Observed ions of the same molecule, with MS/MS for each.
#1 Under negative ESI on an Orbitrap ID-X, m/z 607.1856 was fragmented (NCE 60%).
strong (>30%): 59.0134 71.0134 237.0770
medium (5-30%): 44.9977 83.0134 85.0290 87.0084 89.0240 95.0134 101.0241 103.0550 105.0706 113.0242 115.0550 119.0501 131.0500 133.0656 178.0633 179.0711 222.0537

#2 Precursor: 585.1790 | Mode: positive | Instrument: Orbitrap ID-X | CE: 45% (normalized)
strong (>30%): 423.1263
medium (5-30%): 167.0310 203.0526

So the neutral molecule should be 562.1874 from 607.1856 as [M+HCOO]-; 562.1898 from 585.1790 as [M+Na]+.
Which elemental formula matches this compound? C24H34O15
Peak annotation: from the [M+Na]+ precursor, 423.1263 C18H24NaO10+, 203.0526 C6H12NaO6+, 167.0310 C6H8NaO4+
What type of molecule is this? Cinnamic acids and derivatives
Chemical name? Glomeratose A
What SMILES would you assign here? COc1cc(C=CC(=O)OC2C(O)C(CO)OC2(CO)OC2OC(CO)C(O)C(O)C2O)cc(OC)c1OC
